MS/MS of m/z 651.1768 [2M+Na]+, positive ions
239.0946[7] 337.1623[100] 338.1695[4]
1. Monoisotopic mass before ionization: 314.0936
2. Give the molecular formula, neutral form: C13H18N2O5S
3. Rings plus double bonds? 6
4. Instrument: Bruker timsTOF Pro 2
5. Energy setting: stepped 20/40/60 eV
6. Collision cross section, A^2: 253.9
